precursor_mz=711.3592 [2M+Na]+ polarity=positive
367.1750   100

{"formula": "C18H24N4O3", "fragments": "367.1750 C18H24N4NaO3+", "instrument": "Bruker timsTOF Pro 2", "collision_energy": "20 eV", "ccs": "258.2"}
